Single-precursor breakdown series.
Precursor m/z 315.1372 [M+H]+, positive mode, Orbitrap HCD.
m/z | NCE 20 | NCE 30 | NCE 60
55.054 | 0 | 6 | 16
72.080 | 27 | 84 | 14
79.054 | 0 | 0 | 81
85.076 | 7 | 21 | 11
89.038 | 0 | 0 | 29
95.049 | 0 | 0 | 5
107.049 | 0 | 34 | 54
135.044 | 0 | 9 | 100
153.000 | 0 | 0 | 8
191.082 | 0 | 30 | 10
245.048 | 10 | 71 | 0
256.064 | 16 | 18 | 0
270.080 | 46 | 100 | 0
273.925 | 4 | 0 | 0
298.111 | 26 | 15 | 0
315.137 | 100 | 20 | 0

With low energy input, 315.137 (C14H23N2O4S+) is the prominent product ion; with high energy input, 135.044 (C8H7O2+) is.
Formula	C14H22N2O4S
Smiles	C(C)(CCN)NS(=O)(=O)c1cccc(CC(=O)OCC)c1
